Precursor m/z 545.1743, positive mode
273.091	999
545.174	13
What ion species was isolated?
[2M+H]+
Exact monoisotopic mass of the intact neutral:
272.0831
State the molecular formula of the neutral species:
C11H16N2O4S
Instrument:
Bruker timsTOF Pro 2
Collision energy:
20 eV
Collision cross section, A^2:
221.1
